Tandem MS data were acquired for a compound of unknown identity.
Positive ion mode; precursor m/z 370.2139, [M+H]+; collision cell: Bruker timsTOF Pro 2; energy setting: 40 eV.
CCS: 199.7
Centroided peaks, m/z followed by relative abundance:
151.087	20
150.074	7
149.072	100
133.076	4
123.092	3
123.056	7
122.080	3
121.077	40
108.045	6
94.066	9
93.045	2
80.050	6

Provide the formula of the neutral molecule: C21H27N3O3
Predicted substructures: amide, benzene ring, pyrazole
2D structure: CCOc1cc2c(cc1OCC)CN(C(=O)c1cn(C)nc1C1CC1)CC2
Which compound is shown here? 2-(3-cyclopropyl-1-methyl-1H-pyrazole-4-carbonyl)-6,7-diethoxy-1,2,3,4-tetrahydroisoquinoline
